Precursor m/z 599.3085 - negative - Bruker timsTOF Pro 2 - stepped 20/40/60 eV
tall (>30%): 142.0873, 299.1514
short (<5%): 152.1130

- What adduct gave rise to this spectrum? [2M-H]-
- Mass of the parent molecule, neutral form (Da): 300.1586
- What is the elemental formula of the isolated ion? C32H39N8O4-
- Based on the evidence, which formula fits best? C16H20N4O2
- rdbe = 9
- Identify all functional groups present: carboxylic acid; tertiary amine; benzene ring; pyrrolidine
- Enter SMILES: n1(-c2ccccc2)cc(CN2CCCC2CCC(=O)O)nn1
